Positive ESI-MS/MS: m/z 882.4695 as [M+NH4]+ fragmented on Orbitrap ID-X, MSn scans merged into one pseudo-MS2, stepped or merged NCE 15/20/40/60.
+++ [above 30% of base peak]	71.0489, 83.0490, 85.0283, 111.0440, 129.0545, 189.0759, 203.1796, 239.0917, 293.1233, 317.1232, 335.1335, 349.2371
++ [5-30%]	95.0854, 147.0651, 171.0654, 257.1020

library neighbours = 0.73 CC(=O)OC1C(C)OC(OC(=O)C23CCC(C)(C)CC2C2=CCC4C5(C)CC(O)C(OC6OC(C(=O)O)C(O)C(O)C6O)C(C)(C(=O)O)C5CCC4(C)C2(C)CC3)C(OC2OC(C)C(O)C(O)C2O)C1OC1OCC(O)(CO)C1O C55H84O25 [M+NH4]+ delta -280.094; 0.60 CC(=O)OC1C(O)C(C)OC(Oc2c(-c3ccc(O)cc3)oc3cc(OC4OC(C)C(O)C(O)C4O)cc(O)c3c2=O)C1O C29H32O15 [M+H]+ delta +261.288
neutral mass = 864.4355
formula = C41H68O19
class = Prenol lipids / Terpene glycosides
smiles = C=CC(C)(O)CCC=C(C)CCC=C(C)COC1OC(C)C(OC2OC(C)C(OC3OC(C)C(OC4OC(C)C(OC(C)=O)C(O)C4O)C(O)C3O)C(O)C2O)C(O)C1O
